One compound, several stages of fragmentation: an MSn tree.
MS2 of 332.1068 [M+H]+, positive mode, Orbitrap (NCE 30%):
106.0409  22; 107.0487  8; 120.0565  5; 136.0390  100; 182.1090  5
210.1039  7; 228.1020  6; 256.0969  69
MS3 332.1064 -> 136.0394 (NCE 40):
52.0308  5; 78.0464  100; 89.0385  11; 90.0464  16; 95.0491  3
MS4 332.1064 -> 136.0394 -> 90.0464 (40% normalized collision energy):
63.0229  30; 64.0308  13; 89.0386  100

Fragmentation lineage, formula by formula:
C16H18N3O3S+ -(C9H12N2OS)-> C7H6NO2+ -(NO2)-> C7H6+
Empirical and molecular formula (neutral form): C16H17N3O3S
Which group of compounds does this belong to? Benzene and substituted derivatives / Nitrobenzenes
Elucidated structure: N=C(N)SCCc1ccc(OCc2ccc([N+](=O)[O-])cc2)cc1
Common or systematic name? 2-[4-[(4-nitrophenyl)methoxy]phenyl]ethyl carbamimidothioate
